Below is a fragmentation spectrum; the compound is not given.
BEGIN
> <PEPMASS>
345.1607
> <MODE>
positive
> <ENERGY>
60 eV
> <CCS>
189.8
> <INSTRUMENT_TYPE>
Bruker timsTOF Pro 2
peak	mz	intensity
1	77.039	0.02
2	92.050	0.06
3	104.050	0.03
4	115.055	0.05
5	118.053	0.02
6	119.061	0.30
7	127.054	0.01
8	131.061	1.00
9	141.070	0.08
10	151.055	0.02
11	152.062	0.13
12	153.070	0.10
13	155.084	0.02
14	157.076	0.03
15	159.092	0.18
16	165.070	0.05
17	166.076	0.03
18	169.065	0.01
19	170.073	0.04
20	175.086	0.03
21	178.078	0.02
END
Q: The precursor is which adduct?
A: [M+H]+
Q: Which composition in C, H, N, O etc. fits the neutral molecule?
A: C22H20N2O2
Q: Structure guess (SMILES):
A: OC(COc1ccc(-c2ccccc2)cc1)Cn1cnc2ccccc21
Q: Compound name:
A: 1-(1H-1,3-benzodiazol-1-yl)-3-{[1,1'-biphenyl]-4-yloxy}propan-2-ol
